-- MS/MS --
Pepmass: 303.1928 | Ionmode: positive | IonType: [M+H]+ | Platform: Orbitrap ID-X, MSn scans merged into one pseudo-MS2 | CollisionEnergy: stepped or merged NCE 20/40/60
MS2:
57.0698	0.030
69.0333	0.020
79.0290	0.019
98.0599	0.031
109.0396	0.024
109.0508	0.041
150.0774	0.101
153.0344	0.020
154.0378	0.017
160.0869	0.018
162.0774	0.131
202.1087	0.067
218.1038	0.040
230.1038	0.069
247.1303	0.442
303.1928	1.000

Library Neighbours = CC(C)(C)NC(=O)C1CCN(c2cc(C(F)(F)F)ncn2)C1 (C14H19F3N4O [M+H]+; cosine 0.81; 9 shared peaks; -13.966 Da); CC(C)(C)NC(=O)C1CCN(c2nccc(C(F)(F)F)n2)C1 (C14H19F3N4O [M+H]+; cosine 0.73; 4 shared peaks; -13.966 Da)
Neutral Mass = 302.1855
Candidate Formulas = C15H22N6O (0.0 ppm), C17H25F3O (-0.7 ppm), C7H24ClFN10 (-0.9 ppm), C15H30N2S2 (+1.6 ppm), C12H23FN6O2 (-3.7 ppm); 9 CHNOPSFCl formulas within 5 ppm
Formula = C15H22N6O
Smiles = Cc1cc(N2CCC(C(=O)NC(C)(C)C)C2)n2ncnc2n1
